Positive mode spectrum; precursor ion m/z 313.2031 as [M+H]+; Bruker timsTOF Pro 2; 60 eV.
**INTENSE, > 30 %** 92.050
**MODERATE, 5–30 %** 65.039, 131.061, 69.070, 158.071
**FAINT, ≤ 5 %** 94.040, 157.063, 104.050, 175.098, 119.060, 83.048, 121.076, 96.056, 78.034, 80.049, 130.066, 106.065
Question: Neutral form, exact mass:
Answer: 312.1950
Question: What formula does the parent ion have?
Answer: C18H25N4O+
Question: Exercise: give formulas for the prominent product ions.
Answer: 158.071 C9H8N3+; 94.040 C4H4N3+; 92.050 C6H6N+; 69.070 C5H9+; 65.039 C5H5+
Question: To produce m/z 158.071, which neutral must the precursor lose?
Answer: C9H17NO
Question: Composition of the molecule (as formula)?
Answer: C18H24N4O
Question: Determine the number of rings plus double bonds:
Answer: 9
Question: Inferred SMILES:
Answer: CC1(C)CCCC(C(=O)Nc2cnn(Cc3ccccn3)c2)C1
